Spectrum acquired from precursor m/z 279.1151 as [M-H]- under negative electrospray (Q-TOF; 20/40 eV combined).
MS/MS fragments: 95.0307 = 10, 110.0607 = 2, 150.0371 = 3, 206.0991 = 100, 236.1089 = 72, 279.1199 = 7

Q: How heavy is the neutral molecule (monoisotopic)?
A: 280.1223
Q: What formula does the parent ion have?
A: C14H16FN2O3-
Q: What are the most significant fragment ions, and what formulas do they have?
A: 236.1089 C13H15FNO2-, 206.0991 C12H13FNO-, 95.0307 C6H4F-
Q: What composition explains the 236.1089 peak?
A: C13H15FNO2-
Q: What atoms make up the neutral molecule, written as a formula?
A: C14H17FN2O3
Q: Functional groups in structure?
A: amide; benzene ring; aryl fluoride
Q: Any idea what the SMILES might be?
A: NC(=O)C(NC(=O)C1CCCOC1)c1ccc(F)cc1
